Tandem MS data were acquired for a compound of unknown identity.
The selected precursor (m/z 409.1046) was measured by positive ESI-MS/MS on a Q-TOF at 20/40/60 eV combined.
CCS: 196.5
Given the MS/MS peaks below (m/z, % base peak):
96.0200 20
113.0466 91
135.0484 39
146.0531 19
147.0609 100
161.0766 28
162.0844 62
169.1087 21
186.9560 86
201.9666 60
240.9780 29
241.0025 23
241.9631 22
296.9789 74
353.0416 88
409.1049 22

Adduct [M+H]+ -> M = 409.1046 - 1.0073 = 408.0973 Da
Allowing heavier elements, C18H22BrFN4O fits at +3.0 ppm (RDBE 9).
Product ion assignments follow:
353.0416 C14H15BrFN4O+, loss of butene (C4H8)
296.9789 C10H7BrFN4O+, loss of C8H16
201.9666 C7H6BrFN+, loss of C11H17N3O
186.9560 C7H5BrF+, loss of C11H18N4O
162.0844 C11H11F+, loss of C7H12BrN4O
161.0766 C11H10F+, loss of C7H13BrN4O
113.0466 C3H5N4O+, loss of C15H18BrF
Fragment-to-structure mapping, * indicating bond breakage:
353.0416 *C(NC(=O)c1cn(C(C)(C)C)nn1)c1cc(F)cc(Br)c1
296.9789 *C(NC(=O)c1cn(*)nn1)c1cc(F)cc(Br)c1
201.9666 *NC(*)c1cc(F)cc(Br)c1
186.9560 *C(*)c1cc(F)cc(Br)c1
The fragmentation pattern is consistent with CC(C)(C)n1cc(C(=O)NC(CC2CC2)c2cc(F)cc(Br)c2)nn1, formula C18H22BrFN4O.
